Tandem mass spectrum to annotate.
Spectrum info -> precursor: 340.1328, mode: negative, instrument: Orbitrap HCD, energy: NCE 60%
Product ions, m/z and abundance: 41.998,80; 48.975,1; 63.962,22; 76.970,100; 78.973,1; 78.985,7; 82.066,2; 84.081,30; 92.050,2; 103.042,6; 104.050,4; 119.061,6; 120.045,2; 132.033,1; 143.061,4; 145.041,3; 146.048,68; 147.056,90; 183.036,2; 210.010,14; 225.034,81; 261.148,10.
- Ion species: [M-H]-
- Elemental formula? C15H23N3O4S
- Assigned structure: CC1CN(C(=O)NCc2cccc(NS(C)(=O)=O)c2)CCCO1
